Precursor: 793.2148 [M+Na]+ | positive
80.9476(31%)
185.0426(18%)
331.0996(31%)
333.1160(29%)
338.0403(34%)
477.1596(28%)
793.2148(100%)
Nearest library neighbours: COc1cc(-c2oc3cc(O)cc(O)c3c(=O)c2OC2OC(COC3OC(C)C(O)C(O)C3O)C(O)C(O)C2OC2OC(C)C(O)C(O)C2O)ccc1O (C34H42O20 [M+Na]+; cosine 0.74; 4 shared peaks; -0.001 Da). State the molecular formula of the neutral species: C34H42O20. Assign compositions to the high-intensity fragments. 338.0403 C16H11NaO7+, 333.1160 C12H22NaO9+, 331.0996 C12H20NaO9+, 185.0426 C6H10NaO5+. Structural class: Phenylpropanoids and polyketides > Flavonoids > Flavonoid glycosides. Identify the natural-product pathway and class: Shikimates and Phenylpropanoids > Flavonoids > Flavonols. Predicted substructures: phenol; alcohol; methoxy; glycoside; benzene ring. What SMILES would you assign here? COc1cc(O)c2c(=O)c(OC3OC(COC4OC(C)C(O)C(OC5OC(C)C(O)C(O)C5O)C4O)C(O)C(O)C3O)c(-c3ccc(O)c(O)c3)oc2c1. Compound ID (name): Xanthorhamnin. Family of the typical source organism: Rhamnaceae. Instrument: Orbitrap ID-X. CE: stepped or merged NCE 20/45/60.
